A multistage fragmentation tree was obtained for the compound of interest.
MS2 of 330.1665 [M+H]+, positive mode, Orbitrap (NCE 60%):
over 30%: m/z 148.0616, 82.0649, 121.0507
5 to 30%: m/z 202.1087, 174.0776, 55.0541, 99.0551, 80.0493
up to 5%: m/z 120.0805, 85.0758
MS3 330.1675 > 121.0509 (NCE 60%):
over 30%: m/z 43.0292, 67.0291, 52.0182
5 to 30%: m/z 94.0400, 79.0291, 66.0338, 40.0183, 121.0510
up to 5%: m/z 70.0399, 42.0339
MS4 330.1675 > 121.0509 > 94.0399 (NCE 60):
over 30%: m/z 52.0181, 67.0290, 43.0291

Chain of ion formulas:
C15H20N7O2+ -(C10H15N3O2)-> C5H5N4+ -(CHN)-> C4H4N3+
formula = C15H19N7O2
smiles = O=C1CN(C(=O)C2CCN(c3ccc4nncn4n3)CC2)CCN1
